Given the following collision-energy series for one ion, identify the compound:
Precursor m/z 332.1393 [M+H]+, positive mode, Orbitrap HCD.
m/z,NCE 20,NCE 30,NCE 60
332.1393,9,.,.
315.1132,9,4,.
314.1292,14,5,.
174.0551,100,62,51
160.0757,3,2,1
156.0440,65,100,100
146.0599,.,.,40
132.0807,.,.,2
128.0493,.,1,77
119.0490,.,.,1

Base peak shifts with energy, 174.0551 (C10H8NO2+) first, then 156.0440 (C10H6NO+) at the top of the ramp.
Q: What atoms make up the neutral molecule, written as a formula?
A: C20H17N3O2
Q: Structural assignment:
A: NC(=O)c1cccc2c1CCCN2C(=O)c1cccc2cccnc12
Q: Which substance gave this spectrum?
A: 1-(quinoline-8-carbonyl)-1,2,3,4-tetrahydroquinoline-5-carboxamide
